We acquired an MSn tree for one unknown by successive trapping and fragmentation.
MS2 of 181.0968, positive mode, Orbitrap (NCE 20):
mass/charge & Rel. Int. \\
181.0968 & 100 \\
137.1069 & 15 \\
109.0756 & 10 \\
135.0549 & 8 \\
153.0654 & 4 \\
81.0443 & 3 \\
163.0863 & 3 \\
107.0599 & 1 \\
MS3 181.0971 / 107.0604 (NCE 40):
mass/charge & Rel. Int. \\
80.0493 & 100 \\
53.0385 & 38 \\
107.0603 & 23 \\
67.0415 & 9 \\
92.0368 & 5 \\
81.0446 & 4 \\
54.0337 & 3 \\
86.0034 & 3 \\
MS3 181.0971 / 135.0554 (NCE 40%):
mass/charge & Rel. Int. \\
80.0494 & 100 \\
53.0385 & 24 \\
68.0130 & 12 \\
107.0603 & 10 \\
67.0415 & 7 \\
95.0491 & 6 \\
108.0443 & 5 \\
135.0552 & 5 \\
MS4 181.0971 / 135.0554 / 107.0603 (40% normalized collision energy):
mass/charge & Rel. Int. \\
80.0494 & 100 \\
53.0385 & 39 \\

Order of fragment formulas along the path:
C9H13N2O2+, minus C3H6O2 gives C6H7N2+
C9H13N2O2+, minus C2H6O gives C7H7N2O+, minus CO gives C6H7N2+
Question: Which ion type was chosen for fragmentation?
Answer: [M+H]+
Question: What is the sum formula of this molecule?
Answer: C9H12N2O2
Question: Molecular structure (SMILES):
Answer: CCn1ncc(C(=O)O)c1C1CC1
